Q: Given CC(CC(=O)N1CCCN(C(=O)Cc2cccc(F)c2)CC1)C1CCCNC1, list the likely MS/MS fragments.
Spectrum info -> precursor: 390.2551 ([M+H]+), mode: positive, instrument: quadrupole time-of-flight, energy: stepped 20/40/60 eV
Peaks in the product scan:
101.108=11 [C5H13N2+]  109.045=3 [C7H6F+]  110.097=75 [C7H12N+]  154.123=35 [C9H16NO+]  194.098=7 [C11H13FNO+]  237.140=16 [C13H18FN2O+]  390.256=100 [C22H33FN3O2+]
Collision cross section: 184.9
